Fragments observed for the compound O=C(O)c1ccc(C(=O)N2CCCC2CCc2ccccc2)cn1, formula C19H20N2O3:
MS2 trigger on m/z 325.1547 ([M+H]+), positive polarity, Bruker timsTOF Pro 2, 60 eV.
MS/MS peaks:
s 30-100%:
91.055; 127.055; 129.071; 154.067; 167.075; 182.061; 183.069; 195.071; 196.076; 208.113
m 5-30%:
141.071; 156.081; 165.070; 178.079; 180.082; 184.076
